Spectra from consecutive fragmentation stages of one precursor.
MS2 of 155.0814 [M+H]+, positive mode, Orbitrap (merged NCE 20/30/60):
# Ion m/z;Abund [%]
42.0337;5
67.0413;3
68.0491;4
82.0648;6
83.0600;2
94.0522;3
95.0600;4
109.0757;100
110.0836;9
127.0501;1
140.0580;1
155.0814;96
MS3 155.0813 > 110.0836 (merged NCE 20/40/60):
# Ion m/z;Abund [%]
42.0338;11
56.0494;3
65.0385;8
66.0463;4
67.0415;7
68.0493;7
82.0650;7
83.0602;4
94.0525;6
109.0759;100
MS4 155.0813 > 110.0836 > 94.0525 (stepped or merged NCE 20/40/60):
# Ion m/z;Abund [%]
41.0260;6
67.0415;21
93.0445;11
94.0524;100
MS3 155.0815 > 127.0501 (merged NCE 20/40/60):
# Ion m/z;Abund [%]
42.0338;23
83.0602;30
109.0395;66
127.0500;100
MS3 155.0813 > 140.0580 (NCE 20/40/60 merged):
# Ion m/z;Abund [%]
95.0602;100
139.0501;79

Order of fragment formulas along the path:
C7H11N2O2+ -(CHO2)-> C6H10N2+ -(CH4)-> C5H6N2+
C7H11N2O2+ -(C2H4)-> C5H7N2O2+
C7H11N2O2+ -(CH3)-> C6H8N2O2+
MolecularFormula: C7H10N2O2. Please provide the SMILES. CC(C(=O)O)c1ccnn1C.
